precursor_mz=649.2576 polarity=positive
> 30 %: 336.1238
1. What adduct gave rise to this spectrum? [2M+Na]+
2. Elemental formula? C16H16FN5O
3. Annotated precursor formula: C32H32F2N10NaO2+
4. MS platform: Bruker timsTOF Pro 2
5. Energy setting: 20 eV
6. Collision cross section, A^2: 246.6
